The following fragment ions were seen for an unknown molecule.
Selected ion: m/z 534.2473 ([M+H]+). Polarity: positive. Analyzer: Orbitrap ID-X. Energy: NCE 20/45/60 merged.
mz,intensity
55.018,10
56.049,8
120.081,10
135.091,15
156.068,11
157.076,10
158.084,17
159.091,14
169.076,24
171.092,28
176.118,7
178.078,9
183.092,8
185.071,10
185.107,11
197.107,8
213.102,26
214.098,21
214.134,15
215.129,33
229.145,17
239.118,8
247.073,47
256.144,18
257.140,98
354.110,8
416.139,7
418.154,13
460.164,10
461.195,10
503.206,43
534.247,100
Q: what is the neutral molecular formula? C30H30F3N5O. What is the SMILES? CNC(=O)CCc1cc(-c2ccc(-c3ccc(C(F)(F)F)cc3)cc2)nn1-c1ccc(N2CCNCC2)cc1. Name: ILK-IN-2.
